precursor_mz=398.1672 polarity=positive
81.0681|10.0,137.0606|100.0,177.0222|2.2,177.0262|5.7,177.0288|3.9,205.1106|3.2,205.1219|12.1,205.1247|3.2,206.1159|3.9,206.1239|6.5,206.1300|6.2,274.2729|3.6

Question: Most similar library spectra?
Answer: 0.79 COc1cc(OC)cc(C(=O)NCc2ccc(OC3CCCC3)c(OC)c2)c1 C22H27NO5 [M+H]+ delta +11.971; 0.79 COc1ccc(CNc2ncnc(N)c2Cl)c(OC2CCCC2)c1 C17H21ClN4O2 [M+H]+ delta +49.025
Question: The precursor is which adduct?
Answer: [M+H]+
Question: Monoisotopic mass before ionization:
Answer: 397.1613
Question: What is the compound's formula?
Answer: C19H22F3N3O3
Question: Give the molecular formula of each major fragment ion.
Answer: 205.1219 C13H17O2+; 81.0681 C6H9+
Question: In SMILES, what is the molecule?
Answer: COc1ccc(CNC(=O)c2cnn(CC(F)(F)F)c2)cc1OC1CCCC1
Question: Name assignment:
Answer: N-{[3-(cyclopentyloxy)-4-methoxyphenyl]methyl}-1-(2,2,2-trifluoroethyl)-1H-pyrazole-4-carboxamide
Question: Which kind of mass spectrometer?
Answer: Bruker timsTOF Pro 2
Question: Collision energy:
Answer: 40 eV
Question: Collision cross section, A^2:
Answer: 208.0
